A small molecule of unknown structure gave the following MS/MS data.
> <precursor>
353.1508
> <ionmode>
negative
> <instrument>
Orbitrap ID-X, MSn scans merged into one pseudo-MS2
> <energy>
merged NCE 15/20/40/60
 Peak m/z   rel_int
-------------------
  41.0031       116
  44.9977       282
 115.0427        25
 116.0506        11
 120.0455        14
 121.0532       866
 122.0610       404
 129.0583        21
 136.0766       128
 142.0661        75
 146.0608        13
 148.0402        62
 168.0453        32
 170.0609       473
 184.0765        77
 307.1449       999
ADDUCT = [M+HCOO]-
NEUTRAL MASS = 308.1525
PRECURSOR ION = C20H21N2O4-
FRAGMENTS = 307.1449 C19H19N2O2-, 170.0609 C11H8NO-, 136.0766 C8H10NO-, 122.0610 C7H8NO-, 121.0532 C7H7NO-
NEUTRAL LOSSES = CH2O2 (formic acid from the adduct) to 307.1449
FORMULA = C19H20N2O2
RDBE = 11
GROUPS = amide; methoxy; benzene ring; indole
SMILES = COc1ccc(C)cc1NC(=O)CCc1cccc2[nH]ccc12
NAME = 3-(1H-INDOL-4-YL)-N-(2-METHOXY-5-METHYLPHENYL)PROPANAMIDE
